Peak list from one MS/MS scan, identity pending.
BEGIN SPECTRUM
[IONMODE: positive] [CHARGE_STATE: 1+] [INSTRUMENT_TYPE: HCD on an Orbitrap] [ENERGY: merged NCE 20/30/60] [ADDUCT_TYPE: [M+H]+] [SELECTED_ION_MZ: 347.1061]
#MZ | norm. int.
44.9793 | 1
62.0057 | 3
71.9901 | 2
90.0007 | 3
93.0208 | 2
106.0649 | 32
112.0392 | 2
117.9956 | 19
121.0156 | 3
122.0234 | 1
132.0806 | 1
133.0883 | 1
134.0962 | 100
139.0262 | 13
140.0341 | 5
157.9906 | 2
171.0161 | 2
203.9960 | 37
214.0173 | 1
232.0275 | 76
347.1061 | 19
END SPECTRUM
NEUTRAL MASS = 346.0987
PRECURSOR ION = C17H19N2O4S+
FRAGMENTS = 134.0962 C9H12N+; 106.0649 C7H8N+
FORMULA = C17H18N2O4S
RDBE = 10
GROUPS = amide, sulfone, benzene ring, pyridine
SMILES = CCS(=O)(=O)c1c[nH]c(=O)c(C(=O)N2CCCc3ccccc32)c1
